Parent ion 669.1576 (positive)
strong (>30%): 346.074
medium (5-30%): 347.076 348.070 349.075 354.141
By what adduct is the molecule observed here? [2M+Na]+. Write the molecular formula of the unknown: C15H15ClFN3O2. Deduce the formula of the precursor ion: C30H30Cl2F2N6NaO4+. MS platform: Bruker timsTOF Pro 2. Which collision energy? 20 eV. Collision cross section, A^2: 239.5.
